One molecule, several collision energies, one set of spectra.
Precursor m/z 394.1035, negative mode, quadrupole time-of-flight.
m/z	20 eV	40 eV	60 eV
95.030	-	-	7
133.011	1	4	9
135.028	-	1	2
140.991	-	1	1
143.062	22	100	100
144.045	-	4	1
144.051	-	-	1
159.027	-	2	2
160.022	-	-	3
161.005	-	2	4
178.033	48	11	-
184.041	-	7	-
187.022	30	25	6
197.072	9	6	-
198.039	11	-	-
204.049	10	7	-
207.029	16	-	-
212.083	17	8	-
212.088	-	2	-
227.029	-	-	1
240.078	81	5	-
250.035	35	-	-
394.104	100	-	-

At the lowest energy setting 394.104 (C21H17FN3O2S-) is the base peak; at the highest, 143.062 (C9H7N2-) is.
Question: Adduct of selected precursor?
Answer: [M-H]-
Question: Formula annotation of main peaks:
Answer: 250.035 C12H9FNO2S-; 240.078 C13H10N3O2-; 212.083 C12H10N3O-; 207.029 C11H8FOS-; 204.049 C11H10NOS-; 198.039 C9H9FNOS-; 187.022 C11H7OS-; 178.033 C9H8NOS-
Question: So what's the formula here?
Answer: C21H18FN3O2S
Question: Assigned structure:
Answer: O=C(Nc1ccc2ccccc2n1)C1CSC(Cc2ccccc2F)C(=O)N1
